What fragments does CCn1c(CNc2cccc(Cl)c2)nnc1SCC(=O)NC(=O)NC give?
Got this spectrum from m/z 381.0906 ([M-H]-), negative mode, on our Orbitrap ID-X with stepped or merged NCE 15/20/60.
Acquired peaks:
41.998 16 CNO-
57.975 28 CNS-
69.045 2 C3H5N2-
72.975 3
90.001 13
114.996 15
126.011 23
128.028 17 C6H7ClN-
185.049 7
267.046 14
296.036 6
324.067 100
